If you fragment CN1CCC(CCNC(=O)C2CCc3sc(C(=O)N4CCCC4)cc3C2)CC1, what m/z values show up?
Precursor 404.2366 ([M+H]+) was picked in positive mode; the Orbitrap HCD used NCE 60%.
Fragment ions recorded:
110.096/179  124.112/274  126.127/378  137.042/252  141.138/351  165.037/277  234.095/237  333.163/1000
